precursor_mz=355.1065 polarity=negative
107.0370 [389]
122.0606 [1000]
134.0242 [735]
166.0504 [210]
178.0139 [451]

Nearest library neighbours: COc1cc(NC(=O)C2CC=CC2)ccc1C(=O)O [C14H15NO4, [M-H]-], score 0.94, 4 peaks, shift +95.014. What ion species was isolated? [M+Cl]-. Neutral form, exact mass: 320.1372. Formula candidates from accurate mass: C16H20N2O5 (-0.4 ppm), C8H22ClFN6O4 (-1.3 ppm), C16H26ClFOS (-1.9 ppm); 23 CHNOPSFCl formulas within 5 ppm. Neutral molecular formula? C16H20N2O5. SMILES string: COc1cc(NC(=O)CN2CCCCCC2=O)ccc1C(=O)O. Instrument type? Orbitrap ID-X. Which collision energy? 60% (normalized).
